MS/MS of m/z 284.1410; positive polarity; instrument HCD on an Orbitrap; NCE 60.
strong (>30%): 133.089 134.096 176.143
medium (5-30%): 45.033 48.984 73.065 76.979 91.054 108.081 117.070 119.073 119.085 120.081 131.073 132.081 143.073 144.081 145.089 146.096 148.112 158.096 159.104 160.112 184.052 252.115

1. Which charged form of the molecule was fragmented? [M+H]+
2. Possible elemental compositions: C15H22ClNO2 (-0.6 ppm), C10H19F2N3O4 (-2.3 ppm), C12H23ClFNO3 (-4.7 ppm), C8H19ClFN7O (+4.8 ppm); 11 CHNOPSFCl formulas within 5 ppm
3. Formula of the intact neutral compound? C15H22ClNO2
4. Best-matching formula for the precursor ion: C15H23ClNO2+
5. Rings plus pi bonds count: 5
6. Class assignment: Anilides
7. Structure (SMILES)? CCc1cccc(C)c1N(C(=O)CCl)C(C)COC
8. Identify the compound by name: Metolachlor
